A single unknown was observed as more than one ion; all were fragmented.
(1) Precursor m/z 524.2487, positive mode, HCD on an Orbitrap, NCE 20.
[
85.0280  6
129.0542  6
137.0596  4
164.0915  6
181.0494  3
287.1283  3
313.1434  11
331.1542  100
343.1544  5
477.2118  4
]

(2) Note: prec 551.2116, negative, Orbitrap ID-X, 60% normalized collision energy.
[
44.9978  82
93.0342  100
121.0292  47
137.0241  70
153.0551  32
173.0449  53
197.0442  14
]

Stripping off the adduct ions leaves 506.2149 from 524.2487 as [M+NH4]+, 506.2134 from 551.2116 as [M+HCOO]-.
1. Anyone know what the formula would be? C26H34O10
2. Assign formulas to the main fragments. from the [M+HCOO]- precursor, 153.0551 C8H9O3-, 121.0292 C7H5O2-, 93.0342 C6H5O-, 44.9978 CHO2-
3. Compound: Icariside E4
4. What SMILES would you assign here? COc1cc(C2Oc3c(OC)cc(CCCO)cc3C2CO)ccc1OC1OC(C)C(O)C(O)C1O
